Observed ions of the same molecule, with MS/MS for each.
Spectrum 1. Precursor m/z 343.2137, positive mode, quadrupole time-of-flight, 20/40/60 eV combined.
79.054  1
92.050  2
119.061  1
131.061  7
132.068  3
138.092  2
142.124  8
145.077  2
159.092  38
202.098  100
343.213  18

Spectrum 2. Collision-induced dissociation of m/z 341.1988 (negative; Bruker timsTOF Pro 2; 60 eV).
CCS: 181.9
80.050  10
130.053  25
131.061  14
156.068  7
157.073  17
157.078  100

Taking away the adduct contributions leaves 342.2064 from 343.2137 as [M+H]+; 342.2061 from 341.1988 as [M-H]-.
Which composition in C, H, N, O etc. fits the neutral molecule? C19H26N4O2
Major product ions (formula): from the [M+H]+ precursor, 202.098 C11H12N3O+, 159.092 C10H11N2+, 142.124 C8H16NO+, 131.061 C8H7N2+
Connectivity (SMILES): O=C(NCCCc1nc2ccccc2[nH]1)N1CCC2(CCOCC2)C1
Name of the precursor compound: N-[3-(1H-1,3-benzodiazol-2-yl)propyl]-8-oxa-2-azaspiro[4.5]decane-2-carboxamide
